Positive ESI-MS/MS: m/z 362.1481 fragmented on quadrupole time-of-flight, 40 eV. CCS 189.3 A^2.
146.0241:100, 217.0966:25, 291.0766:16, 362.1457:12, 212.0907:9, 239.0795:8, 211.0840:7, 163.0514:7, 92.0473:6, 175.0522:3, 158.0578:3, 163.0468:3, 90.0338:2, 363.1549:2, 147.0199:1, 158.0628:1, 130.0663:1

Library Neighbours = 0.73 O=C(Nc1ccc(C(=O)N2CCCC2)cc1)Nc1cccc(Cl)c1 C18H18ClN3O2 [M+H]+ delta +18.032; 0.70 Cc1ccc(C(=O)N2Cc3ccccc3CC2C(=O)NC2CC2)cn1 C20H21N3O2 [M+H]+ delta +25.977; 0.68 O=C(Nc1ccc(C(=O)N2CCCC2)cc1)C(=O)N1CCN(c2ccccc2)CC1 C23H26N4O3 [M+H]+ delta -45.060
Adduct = [M+Na]+
Formula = C19H21N3O3
Fragments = 291.0766 C17H11N2O3+, 217.0966 C12H13N2O2+, 146.0241 C8H4NO2+
Rdbe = 11
Groups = amide; benzene ring; pyrrolidine
Smiles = O=C(Nc1ccccc1C(=O)N1CCCC1)c1noc2c1CCCC2
